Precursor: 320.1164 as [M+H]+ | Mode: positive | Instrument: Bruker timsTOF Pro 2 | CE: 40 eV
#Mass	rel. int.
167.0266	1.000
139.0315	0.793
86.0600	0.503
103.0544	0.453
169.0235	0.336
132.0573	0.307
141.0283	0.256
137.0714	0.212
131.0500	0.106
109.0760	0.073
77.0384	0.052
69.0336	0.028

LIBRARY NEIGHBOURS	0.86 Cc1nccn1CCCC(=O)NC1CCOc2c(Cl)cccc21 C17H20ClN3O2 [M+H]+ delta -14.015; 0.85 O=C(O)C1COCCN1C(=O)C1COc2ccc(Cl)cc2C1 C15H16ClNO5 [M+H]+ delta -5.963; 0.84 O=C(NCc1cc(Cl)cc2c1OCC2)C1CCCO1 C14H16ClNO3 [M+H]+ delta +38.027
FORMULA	C16H18ClN3O2
DIAGNOSTIC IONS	77.0384 = phenyl
SMILES	C1CC(NC(=O)CCCn2cccn2)c2cccc(Cl)c2O1
